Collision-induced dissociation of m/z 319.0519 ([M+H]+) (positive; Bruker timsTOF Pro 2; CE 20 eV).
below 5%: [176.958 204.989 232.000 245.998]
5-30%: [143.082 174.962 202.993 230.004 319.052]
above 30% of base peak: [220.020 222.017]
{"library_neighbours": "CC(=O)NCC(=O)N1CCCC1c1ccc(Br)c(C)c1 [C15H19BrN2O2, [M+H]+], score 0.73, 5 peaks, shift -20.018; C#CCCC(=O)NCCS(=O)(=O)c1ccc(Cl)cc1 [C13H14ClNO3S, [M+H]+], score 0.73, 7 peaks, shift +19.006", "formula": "C12H15ClN2O4S", "smiles": "CCNC(=O)C(=O)NCCS(=O)(=O)c1ccc(Cl)cc1"}
